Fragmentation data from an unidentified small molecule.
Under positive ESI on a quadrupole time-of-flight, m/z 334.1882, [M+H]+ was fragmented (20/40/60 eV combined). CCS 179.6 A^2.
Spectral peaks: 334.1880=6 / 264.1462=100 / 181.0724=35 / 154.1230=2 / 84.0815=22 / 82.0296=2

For [M+H]+ the neutral molecule weighs 334.1882 - 1.0073 = 333.1809.
Formula: C16H23N5O3, +2.5 ppm, RDBE 8 (one of 23 candidates at 10 ppm).
Fragment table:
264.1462 C12H18N5O2+, loss of C4H6O
181.0724 C7H9N4O2+, loss of C9H15NO
84.0815 C5H10N+, loss of C11H14N4O3; tetrahydropyridinium (piperidine type)
Taken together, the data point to CC(C)C(=O)N1CCC(Nc2c(C#N)c(=O)n(C)c(=O)n2C)CC1 (C16H23N5O3).
